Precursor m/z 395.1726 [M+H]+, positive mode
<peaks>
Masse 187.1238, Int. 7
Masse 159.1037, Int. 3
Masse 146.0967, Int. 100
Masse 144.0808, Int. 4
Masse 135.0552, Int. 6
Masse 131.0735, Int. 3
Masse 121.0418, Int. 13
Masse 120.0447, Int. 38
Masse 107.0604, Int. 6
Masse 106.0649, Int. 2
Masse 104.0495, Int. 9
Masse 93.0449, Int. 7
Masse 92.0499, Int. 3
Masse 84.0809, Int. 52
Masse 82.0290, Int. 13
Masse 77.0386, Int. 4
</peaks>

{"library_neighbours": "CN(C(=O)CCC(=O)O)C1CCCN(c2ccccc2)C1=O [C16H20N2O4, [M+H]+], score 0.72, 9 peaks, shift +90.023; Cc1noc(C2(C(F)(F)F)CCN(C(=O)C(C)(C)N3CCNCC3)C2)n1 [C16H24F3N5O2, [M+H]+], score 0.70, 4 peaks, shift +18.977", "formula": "C21H22N4O4", "precursor_ion": "C21H23N4O4+", "fragments": "146.0967 C10H12N+; 120.0447 C7H6NO+; 84.0809 C5H10N+", "diagnostic_ions": "84.0809 = tetrahydropyridinium (piperidine type); 77.0386 = phenyl", "smiles": "CN(C(=O)CCc1nc(-c2ccco2)no1)C1CCCN(c2ccccc2)C1=O", "instrument": "Bruker timsTOF Pro 2", "collision_energy": "60 eV", "ccs": "185.3"}
